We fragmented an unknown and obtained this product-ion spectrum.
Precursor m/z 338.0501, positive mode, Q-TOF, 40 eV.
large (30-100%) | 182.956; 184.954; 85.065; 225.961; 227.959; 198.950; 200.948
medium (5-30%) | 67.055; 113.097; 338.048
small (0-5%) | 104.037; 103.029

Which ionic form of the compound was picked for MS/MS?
[M+H]+
Determine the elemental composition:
C14H16BrN3O2
Structural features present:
pyridine, aryl bromide
Can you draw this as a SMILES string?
C1CCC(OCC)(c2nc(-c3ccncc3Br)no2)C1
Structure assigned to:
3-bromo-4-[5-(1-ethoxycyclopentyl)-1,2,4-oxadiazol-3-yl]pyridine
